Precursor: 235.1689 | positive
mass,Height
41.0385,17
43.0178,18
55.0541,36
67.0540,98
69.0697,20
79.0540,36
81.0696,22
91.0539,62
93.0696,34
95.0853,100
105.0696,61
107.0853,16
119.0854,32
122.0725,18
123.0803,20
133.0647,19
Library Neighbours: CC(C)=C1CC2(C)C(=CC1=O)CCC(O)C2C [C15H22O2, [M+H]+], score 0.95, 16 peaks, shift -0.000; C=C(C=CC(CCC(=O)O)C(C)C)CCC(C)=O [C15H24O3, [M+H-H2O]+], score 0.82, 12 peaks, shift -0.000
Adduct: [M+H]+
Formula: C15H22O2
Diagnostic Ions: 69.0697 = prenyl cation
Rdbe: 5
Smiles: CC1CCC2C(C(=O)O)=CC3CC(C)(C)CC132
Instrument: Orbitrap ID-X
Collision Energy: NCE 60
